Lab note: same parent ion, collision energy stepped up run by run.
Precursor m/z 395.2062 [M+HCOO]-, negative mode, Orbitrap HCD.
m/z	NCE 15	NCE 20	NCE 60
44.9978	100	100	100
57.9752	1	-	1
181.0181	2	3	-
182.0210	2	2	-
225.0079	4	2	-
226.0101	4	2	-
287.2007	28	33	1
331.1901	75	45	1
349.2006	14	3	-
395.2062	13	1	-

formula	C20H30O5
class	Gamma butyrolactones
smiles	C=C1CCC2C(C)(CO)C(O)CCC2(C)C1CC=C1C(=O)OCC1O
name	Andrographolide
